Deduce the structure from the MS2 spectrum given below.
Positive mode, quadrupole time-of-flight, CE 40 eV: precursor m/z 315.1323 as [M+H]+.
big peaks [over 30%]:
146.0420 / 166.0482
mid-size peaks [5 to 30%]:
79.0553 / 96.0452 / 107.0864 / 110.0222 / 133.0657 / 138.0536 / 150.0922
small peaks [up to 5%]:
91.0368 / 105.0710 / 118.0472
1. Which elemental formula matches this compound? C15H17F3N2O2
2. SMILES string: CCc1ccc(C(=O)NC2CC(=O)N(CC(F)(F)F)C2)cc1
